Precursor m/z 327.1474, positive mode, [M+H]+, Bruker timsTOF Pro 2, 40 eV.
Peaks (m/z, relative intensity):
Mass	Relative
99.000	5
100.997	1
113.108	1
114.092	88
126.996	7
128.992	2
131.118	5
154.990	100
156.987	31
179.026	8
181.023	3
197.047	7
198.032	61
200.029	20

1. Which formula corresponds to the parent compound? C16H23ClN2O3
2. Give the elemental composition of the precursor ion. C16H24ClN2O3+
3. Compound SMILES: CC(C)Oc1ccc(Cl)cc1C(=O)NCCNC(=O)C(C)C
